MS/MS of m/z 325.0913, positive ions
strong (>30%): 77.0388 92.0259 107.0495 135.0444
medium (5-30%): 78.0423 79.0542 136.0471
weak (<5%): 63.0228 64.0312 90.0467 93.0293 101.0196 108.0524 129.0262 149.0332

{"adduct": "[M+H]+", "formula": "C14H11F3N4O2", "precursor_ion": "C14H12F3N4O2+", "fragments": "107.0495 C7H7O+, 79.0542 C6H7+, 77.0388 C6H5+", "smiles": "COc1ccc(-c2nnc(Cn3ccc(C(F)(F)F)n3)o2)cc1", "instrument": "Bruker timsTOF Pro 2", "collision_energy": "60 eV", "ccs": "172.2"}
